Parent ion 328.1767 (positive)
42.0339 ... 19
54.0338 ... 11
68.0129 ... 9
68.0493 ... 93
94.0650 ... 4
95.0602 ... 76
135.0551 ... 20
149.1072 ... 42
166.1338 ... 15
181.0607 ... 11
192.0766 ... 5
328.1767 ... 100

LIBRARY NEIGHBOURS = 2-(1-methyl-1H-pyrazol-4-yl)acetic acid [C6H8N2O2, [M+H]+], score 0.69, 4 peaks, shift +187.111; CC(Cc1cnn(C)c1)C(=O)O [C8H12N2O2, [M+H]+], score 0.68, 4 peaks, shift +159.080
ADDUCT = [M+H]+
FORMULA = C17H21N5O2
FRAGMENTS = 149.1072 C9H13N2+, 135.0551 C7H7N2O+, 95.0602 C5H7N2+, 68.0493 C4H6N+, 42.0339 C2H4N+
NAME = 2-cyclopropyl-6-{3-[(1-methyl-1H-pyrazol-4-yl)methyl]pyrrolidine-1-carbonyl}-3,4-dihydropyrimidin-4-one
SMILES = n1cc(CC2CCN(C(=O)c3cc(=O)[nH]c(C4CC4)n3)C2)cn1C
INSTRUMENT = Orbitrap ID-X, MSn scans merged into one pseudo-MS2
COLLISION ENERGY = NCE 20/40/45/60 merged
